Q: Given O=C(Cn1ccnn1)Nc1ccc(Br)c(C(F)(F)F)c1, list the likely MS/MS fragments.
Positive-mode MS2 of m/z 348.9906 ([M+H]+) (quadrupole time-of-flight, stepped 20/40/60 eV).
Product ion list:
strong (>30%): 70.040 172.038 173.045 201.040 251.963 348.991
medium (5-30%): 82.040 132.045 146.034 203.062 221.051
Collision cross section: 173.9
